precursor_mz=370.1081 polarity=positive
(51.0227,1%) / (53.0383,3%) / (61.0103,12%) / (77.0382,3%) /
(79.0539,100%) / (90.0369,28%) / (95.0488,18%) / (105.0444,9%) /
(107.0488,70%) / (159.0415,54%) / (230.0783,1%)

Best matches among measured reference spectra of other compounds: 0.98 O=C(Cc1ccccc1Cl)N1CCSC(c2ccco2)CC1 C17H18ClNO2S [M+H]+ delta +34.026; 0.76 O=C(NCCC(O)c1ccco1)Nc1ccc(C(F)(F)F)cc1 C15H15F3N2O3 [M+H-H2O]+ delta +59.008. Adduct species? [M+H]+. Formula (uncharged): C18H18F3NO2S. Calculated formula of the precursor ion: C18H19F3NO2S+. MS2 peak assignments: 159.0415 C8H6F3+, 107.0488 C7H7O+, 95.0488 C6H7O+, 90.0369 C3H8NS+, 79.0539 C6H7+, 77.0382 C6H5+, 61.0103 C2H5S+. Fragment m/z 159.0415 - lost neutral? C10H13NO2S. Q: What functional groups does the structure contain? amide, thioether, benzene ring, furan, trifluoromethyl. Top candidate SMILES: O=C(Cc1ccc(C(F)(F)F)cc1)N1CCSC(c2ccco2)CC1. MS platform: Orbitrap ID-X. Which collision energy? NCE 60%.
